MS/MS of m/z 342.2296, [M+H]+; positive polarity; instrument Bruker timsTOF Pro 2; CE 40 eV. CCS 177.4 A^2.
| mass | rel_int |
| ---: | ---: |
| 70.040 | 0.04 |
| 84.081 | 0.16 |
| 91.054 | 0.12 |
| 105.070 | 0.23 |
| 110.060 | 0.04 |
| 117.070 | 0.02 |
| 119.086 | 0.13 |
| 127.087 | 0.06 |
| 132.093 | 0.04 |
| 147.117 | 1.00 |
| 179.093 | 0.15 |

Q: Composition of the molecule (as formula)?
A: C19H27N5O
Q: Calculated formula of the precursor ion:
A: C19H28N5O+
Q: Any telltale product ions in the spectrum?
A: 91.054 = benzyl/tropylium; 84.081 = tetrahydropyridinium (piperidine type)
Q: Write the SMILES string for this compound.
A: n1(C2CCN(C(=O)NC(C)c3ccc(C(C)C)cc3)CC2)cncn1
